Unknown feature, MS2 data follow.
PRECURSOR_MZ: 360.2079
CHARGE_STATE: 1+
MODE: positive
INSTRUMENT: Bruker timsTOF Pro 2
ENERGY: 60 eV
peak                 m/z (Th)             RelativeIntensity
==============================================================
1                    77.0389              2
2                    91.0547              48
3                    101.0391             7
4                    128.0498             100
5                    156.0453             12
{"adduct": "[M+H]+", "neutral_mass": "359.1998", "fragments": "156.0453 C10H6NO+, 128.0498 C9H6N+, 101.0391 C8H5+, 91.0547 C7H7+", "diagnostic_ions": "91.0547 = benzyl/tropylium, 77.0389 = phenyl", "formula": "C23H25N3O", "smiles": "CCN(C(=O)c1cncc2ccccc12)C1CCN(Cc2ccccc2)C1"}
